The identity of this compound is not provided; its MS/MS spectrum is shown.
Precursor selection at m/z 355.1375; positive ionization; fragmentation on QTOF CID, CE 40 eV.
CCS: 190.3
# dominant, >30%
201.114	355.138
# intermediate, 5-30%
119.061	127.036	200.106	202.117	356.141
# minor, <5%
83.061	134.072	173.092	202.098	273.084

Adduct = [M+H]+
Formula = C19H16F2N4O
Smiles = O=C(Cc1c(F)cccc1F)Nc1cccc(-c2nc(C3CC3)n[nH]2)c1
